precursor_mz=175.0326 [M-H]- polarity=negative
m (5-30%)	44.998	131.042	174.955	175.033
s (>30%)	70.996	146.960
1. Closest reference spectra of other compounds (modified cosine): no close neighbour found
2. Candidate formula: C6H6F2N2O2
3. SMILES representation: c1(C)cc(C(=O)O)nn1C(F)F
4. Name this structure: 1-(difluoromethyl)-5-methyl-1H-pyrazole-3-carboxylic acid
5. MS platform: Orbitrap ID-X
6. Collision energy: NCE 15
